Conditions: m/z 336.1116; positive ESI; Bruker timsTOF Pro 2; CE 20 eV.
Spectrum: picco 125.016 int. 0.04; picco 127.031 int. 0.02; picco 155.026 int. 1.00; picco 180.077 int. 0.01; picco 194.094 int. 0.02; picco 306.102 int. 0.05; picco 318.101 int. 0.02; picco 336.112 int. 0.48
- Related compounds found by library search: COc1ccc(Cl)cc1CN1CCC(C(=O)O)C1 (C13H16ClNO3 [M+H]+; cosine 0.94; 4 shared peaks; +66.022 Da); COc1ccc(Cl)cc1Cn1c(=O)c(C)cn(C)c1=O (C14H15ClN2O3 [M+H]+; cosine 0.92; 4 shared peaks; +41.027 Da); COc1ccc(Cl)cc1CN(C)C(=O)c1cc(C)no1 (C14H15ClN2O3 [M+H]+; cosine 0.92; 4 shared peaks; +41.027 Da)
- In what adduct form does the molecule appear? [M+H]+
- MONOISOTOPIC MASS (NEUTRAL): 335.1037
- Which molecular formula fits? C16H18ClN3O3
- Which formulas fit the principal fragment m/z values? 306.102 C15H17ClN3O2+, 155.026 C8H8ClO+, 125.016 C7H6Cl+
- Annotation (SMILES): COc1ccc(Cl)cc1CNC(=O)Cn1cc2c(n1)CCOC2
